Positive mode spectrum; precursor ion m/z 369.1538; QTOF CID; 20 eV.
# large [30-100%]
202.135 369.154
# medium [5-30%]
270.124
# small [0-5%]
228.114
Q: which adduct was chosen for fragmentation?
[M+H]+
Formula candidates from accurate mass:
C13H25ClN4O6 (+0.7 ppm), C17H19F3N4O2 (+1.4 ppm), C15H30ClN2O2PS (+3.0 ppm), C11H24ClF3N4O4 (+7.4 ppm); 88 CHNOPSFCl formulas within 10 ppm
Deduce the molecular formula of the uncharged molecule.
C17H19F3N4O2
Determine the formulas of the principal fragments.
270.124 C15H16N3O2+
What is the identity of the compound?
3-[4-(1H-1,3-benzodiazol-2-yl)piperidin-1-yl]-3-oxo-N-(2,2,2-trifluoroethyl)propanamide
Which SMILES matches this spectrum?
O=C(CC(=O)N1CCC(c2nc3ccccc3[nH]2)CC1)NCC(F)(F)F
